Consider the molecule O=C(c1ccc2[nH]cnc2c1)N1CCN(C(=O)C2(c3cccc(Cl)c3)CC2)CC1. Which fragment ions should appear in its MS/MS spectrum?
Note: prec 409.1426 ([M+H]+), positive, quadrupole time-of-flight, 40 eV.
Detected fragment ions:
115.0544 | 6.9 "C9H7+" / 116.0621 | 7.5 "C9H8+" / 117.0451 | 9.9 "C7H5N2+" / 145.0403 | 100.0 "C8H5N2O+" / 151.0313 | 18.0 "C9H8Cl+"
CCS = 191.7
